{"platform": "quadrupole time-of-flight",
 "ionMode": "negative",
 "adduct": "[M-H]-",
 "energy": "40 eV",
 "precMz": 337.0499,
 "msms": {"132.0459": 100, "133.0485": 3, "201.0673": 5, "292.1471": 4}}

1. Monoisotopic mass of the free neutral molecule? 338.0573
2. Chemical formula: C14H14N2O6S
3. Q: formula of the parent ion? C14H13N2O6S-
4. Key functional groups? carboxylic acid; amide; sulfone; pyridine; furan
5. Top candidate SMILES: Cc1ccc2oc(C(=O)N3CCS(=O)(=O)CC3C(=O)O)cc2n1
6. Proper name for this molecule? 4-{5-methylfuro[3,2-b]pyridine-2-carbonyl}-1,1-dioxo-1lambda6-thiomorpholine-3-carboxylic acid
